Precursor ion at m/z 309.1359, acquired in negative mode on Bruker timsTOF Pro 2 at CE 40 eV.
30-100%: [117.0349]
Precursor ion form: [M-H]-. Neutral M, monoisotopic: 310.1430. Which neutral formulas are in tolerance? C9H20ClFN8O (-0.3 ppm), C8H20FN8O2P (+0.3 ppm), C17H18N4O2 (+0.6 ppm), C10H23N4O5P (+8.3 ppm), C15H17F3N4 (+8.5 ppm); 32 CHNOPSFCl formulas within 10 ppm. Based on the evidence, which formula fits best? C17H18N4O2. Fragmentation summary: 117.0349 C8H5O-. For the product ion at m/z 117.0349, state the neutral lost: C9H12N4O. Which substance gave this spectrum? N-[(5-cyclobutyl-4-methyl-4H-1,2,4-triazol-3-yl)methyl]-1-benzofuran-3-carboxamide. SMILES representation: Cn1c(CNC(=O)c2coc3ccccc23)nnc1C1CCC1.
